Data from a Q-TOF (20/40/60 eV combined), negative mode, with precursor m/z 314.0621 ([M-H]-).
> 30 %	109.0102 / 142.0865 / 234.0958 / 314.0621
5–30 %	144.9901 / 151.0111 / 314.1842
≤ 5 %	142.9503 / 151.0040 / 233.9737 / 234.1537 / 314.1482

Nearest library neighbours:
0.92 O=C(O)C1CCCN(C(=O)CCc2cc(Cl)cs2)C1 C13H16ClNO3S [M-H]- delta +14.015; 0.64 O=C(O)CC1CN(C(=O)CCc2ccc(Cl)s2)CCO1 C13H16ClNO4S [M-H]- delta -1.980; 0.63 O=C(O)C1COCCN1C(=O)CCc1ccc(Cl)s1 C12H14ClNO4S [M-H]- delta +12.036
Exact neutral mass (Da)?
315.0696
Best-fit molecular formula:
C14H18ClNO3S
What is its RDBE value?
6
Q: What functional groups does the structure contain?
carboxylic acid; amide; piperidine; thiophene; aryl chloride
Canonical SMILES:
CC1C(C(=O)O)CCCN1C(=O)CCc1cc(Cl)cs1
